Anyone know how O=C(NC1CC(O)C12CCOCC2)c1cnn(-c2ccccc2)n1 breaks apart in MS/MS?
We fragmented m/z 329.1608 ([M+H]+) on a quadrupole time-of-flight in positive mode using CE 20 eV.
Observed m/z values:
s above 30% of base peak: 123.0810 [C8H11O+], 172.0512 [C9H6N3O+], 189.0778 [C9H9N4O+], 311.1513 [C17H19N4O2+], 329.1617 [C17H21N4O3+]
m 5-30%: 93.0707 [C7H9+], 95.0865 [C7H11+], 105.0707 [C8H9+], 201.0779 [C10H9N4O+], 281.1406 [C16H17N4O+], 293.1406 [C17H17N4O+]
w below 5%: 79.0548 [C6H7+], 81.0707 [C6H9+], 97.0658 [C6H9O+], 141.0919 [C8H13O2+], 267.1255 [C15H15N4O+]
